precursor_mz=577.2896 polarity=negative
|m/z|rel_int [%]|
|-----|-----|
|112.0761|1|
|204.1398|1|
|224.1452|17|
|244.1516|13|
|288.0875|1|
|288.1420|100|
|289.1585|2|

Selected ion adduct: [2M-H]-
Elemental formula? C14H21F2NO3
Translate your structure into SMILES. CC1(C(=O)N2CCCC(C(=O)O)C2)CCC(F)(F)CC1
What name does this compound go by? 1-(4,4-difluoro-1-methylcyclohexanecarbonyl)piperidine-3-carboxylic acid
MS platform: Bruker timsTOF Pro 2
Energy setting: 40 eV
CCS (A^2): 235.5
